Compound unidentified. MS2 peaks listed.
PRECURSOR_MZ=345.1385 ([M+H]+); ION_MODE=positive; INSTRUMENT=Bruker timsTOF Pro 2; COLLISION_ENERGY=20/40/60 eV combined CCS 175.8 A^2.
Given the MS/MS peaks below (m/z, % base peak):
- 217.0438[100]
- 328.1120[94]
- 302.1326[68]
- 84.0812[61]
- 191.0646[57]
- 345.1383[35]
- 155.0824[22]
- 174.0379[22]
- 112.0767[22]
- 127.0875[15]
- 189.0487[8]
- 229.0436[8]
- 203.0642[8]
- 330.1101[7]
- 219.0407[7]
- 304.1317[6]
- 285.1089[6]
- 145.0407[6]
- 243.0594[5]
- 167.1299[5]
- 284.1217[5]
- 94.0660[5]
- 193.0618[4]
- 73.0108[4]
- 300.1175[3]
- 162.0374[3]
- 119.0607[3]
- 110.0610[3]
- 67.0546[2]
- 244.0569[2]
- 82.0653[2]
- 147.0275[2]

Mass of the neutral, [M+H]+ basis: 345.1385 - 1.0073 = 344.1312 Da
Tolerance 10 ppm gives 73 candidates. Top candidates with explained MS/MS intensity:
C9H22ClFN8OS +0.7 ppm, 94%
C11H19F3N4O5 +1.4 ppm, 93%
C17H20N4O2S +1.5 ppm, 95%
Only C17H20N4O2S explains m/z 284.1217, assigning it to C16H18N3S+; C9H22ClFN8OS does not.
Fragment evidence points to C17H20N4O2S; deviation +1.5 ppm, 10 rings plus double bonds.
Assign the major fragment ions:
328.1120 C17H18N3O2S+, loss of ammonia (H3N)
302.1326 C16H20N3OS+, loss of isocyanic acid (CHNO)
217.0438 C11H9N2OS+, loss of C6H12N2O
191.0646 C10H11N2S+, loss of C7H10N2O2
174.0379 C10H8NS+, loss of C7H13N3O2
155.0824 C7H11N2O2+, loss of C10H10N2S
84.0812 C5H10N+, loss of C12H11N3O2S; tetrahydropyridinium (piperidine type)
Candidate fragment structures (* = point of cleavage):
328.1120 *C(=O)N1CCCC(C(=O)Nc2cccc(-c3nc(C)cs3)c2)C1
302.1326 *N1CCCC(C(=O)Nc2cccc(-c3nc(C)cs3)c2)C1
217.0438 *C(=O)Nc1cccc(-c2nc(C)cs2)c1
191.0646 *Nc1cccc(-c2nc(C)cs2)c1
Structure: Cc1csc(-c2cccc(NC(=O)C3CCCN(C(N)=O)C3)c2)n1 (C17H20N4O2S).
